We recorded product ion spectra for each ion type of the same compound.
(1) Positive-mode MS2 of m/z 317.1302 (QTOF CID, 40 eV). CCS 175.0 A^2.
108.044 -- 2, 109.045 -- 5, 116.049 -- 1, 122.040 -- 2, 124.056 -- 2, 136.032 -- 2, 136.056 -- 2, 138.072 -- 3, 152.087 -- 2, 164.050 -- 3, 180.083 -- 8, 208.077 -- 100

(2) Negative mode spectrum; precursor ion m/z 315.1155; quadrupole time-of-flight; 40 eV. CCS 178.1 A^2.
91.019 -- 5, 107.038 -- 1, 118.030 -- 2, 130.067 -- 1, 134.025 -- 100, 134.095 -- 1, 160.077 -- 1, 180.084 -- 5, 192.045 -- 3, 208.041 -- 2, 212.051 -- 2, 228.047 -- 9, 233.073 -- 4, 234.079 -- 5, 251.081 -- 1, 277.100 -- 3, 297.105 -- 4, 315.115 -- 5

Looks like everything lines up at 316.1229 from 317.1302 as [M+H]+; 316.1228 from 315.1155 as [M-H]- neutral.
FORMULA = C17H17FN2O3
FRAGMENTS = from the [M+H]+ precursor, 208.077 C11H11FNO2+; 180.083 C10H11FNO+; 109.045 C7H6F+
SMILES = O=C(Nc1ccccc1O)c1ccc(N2CCOCC2)c(F)c1
